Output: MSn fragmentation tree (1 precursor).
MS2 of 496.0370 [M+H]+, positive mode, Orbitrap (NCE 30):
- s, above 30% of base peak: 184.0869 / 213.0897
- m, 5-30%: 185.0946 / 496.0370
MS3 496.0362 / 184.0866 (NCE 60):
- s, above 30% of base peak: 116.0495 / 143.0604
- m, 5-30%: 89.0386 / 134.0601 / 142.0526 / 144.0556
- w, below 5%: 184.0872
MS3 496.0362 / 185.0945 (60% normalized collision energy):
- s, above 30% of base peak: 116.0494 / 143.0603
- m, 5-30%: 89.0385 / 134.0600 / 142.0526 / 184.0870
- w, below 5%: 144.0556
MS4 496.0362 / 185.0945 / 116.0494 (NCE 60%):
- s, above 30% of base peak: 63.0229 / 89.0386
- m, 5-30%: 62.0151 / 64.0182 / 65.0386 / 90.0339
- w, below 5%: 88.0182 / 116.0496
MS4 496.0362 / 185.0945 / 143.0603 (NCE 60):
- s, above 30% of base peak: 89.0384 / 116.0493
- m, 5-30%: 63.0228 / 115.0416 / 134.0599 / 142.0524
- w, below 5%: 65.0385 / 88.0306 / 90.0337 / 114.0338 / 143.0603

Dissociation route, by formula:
C16H11F9N3O3S+, minus C5HF9O3S gives C11H10N3+
C16H11F9N3O3S+, minus C5F9O3S gives C11H11N3+, minus C2H4N gives C9H7N2+
formula: C16H10F9N3O3S
smiles: Cc1nnc2n1-c1ccccc1C(OS(=O)(=O)C(F)(F)C(F)(F)C(F)(F)C(F)(F)F)=CC2
